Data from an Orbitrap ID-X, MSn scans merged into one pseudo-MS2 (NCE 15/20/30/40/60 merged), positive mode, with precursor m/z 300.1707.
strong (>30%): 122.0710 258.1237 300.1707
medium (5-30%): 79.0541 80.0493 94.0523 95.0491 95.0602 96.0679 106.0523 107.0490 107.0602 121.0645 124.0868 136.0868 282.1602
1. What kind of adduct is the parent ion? [M+H]+
2. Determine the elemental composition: C17H21N3O2
3. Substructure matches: amide, benzene ring, pyrazole
4. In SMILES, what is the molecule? CC(C)c1ccccc1OCC(=O)N1CCc2[nH]ncc2C1
